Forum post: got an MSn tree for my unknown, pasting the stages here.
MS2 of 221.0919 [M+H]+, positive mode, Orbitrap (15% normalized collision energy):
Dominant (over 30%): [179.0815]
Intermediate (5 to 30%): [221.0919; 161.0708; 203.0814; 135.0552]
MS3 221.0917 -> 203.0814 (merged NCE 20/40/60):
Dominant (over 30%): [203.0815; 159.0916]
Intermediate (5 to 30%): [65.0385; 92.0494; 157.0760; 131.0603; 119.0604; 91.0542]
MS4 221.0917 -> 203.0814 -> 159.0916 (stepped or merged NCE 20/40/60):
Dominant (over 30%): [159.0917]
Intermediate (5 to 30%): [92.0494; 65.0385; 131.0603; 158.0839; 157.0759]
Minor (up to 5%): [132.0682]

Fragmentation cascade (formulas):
C11H13N2O3+ -(H2O)-> C11H11N2O2+ -(CO2)-> C10H11N2+
Formula: C11H12N2O3. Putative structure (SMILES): CC1CC(=O)Nc2cc(C(=O)O)ccc2N1.
